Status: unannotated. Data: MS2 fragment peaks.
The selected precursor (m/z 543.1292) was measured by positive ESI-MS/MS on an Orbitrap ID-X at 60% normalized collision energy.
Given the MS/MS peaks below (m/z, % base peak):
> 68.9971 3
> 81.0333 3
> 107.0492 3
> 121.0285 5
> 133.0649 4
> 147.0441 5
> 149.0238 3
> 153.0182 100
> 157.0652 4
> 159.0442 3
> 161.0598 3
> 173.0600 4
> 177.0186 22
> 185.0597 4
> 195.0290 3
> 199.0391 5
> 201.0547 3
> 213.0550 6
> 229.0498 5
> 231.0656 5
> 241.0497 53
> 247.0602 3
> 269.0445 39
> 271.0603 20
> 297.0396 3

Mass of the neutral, [M+H]+ basis: 543.1292 - 1.0073 = 542.1219 Da
Mass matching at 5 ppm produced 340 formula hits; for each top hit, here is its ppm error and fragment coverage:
C23H22N6O8S -0.1 ppm, 100%
C26H19ClN8O4 +0.3 ppm, 100%
C30H22O10 +1.2 ppm, 99%
Result: C30H22O10 (+1.2 ppm, RDBE 20). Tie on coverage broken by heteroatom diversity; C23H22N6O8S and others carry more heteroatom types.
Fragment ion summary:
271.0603 C15H11O5+, loss of C15H12O5
269.0445 C15H9O5+, loss of C15H14O5
241.0497 C14H9O4+, loss of C16H14O6
231.0656 C13H11O4+, loss of C17H12O6
213.0550 C13H9O3+, loss of C17H14O7
177.0186 C9H5O4+, loss of C21H18O6
153.0182 C7H5O4+, loss of C23H18O6
Substructures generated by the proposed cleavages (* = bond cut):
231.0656 *c1c(O)cc(O)cc1OC(*)c1ccc(O)cc1
153.0182 *Oc1cc(O)cc(O)c1C(*)=O
Structure: Oc1cc(O)cc2c1C(=O)C(c1c(O)cc(O)c3c1OC(c1ccc(O)cc1)CC3=O)C(c1ccc(O)cc1)O2 (C30H22O10).
State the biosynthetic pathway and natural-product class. Shikimates and Phenylpropanoids / Flavonoids / Flavanones
What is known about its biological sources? Garcinia multiflora, Garcinia kola and others
